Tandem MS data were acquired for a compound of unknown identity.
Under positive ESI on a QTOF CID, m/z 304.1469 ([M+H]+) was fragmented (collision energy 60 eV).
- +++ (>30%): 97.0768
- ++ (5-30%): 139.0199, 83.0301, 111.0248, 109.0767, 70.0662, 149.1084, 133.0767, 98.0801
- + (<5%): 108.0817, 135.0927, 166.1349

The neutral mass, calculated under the [M+H]+ assumption, is 304.1469 - 1.0073 = 303.1396 Da.
Mass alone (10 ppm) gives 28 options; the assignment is C16H18FN3O2, error +4.3 ppm, RDBE 9.
Formulas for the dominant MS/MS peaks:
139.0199 C7H4FO2+, loss of C9H15N3
111.0248 C6H4FO+, loss of C10H15N3O
97.0768 C5H9N2+, loss of C11H10FNO2
83.0301 C5H4F+, loss of C11H15N3O2
70.0662 C4H8N+, loss of C12H11FN2O2; pyrrolinium (proline/pyrrolidine immonium)
Structural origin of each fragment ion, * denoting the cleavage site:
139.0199 *C(=O)c1cc(F)ccc1O
111.0248 *c1cc(F)ccc1O
97.0768 *c1cnn(C)c1C
70.0662 *C1CCCN1*
It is 2-[2-(1,5-dimethyl-1H-pyrazol-4-yl)pyrrolidine-1-carbonyl]-4-fluorophenol, C16H18FN3O2; SMILES string Cc1c(C2CCCN2C(=O)c2cc(F)ccc2O)cnn1C.
